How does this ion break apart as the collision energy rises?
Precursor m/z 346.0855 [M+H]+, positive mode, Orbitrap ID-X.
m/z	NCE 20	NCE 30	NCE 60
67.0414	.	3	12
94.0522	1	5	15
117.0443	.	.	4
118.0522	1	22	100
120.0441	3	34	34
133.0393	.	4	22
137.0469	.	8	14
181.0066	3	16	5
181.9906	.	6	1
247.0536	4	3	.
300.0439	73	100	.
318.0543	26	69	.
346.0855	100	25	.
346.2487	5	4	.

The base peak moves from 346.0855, C16H16N3O4S+, at the lowest energy to 118.0522, C7H6N2+, at the highest.
Annotate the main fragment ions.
318.0543 C14H12N3O4S+; 300.0439 C14H10N3O3S+; 181.0066 C7H5N2O2S+; 137.0469 C7H7NO2+; 120.0441 C7H6NO+; 118.0522 C7H6N2+
Formula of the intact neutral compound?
C16H15N3O4S
Can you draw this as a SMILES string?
CCOC(=O)c1ccc(NS(=O)(=O)c2c[nH]c3ncccc23)cc1
